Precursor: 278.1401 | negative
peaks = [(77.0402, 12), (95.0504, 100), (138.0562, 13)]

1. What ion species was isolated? [M-H]-
2. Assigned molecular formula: C15H21NO4
3. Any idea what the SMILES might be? CCc1ccc(C(=O)NC2(CC(=O)O)CCCCC2)o1
4. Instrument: Bruker timsTOF Pro 2
5. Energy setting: 60 eV
6. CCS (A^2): 173.3
